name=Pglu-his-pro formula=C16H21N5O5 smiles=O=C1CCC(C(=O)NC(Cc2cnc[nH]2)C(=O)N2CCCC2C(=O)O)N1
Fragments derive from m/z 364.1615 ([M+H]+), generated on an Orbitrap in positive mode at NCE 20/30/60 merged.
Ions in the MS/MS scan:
(110.0713 100) C5H8N3+,(249.0985 85) C11H13N4O3+,(221.1035 79) C10H13N4O2+,(176.0820 50) C9H10N3O+,(84.0444 18) C4H6NO+,(116.0706 15) C5H10NO2+,(70.0651 15) C4H8N+,(364.1618 15) C16H22N5O5+,(267.1091 7) C11H15N4O4+,(148.0870 7) C8H10N3+,(166.0613 6) C7H8N3O2+,(204.0769 6) C10H10N3O2+,(83.0603 4) C4H7N2+,(93.0447 3) C5H5N2+,(95.0603 3) C5H7N2+
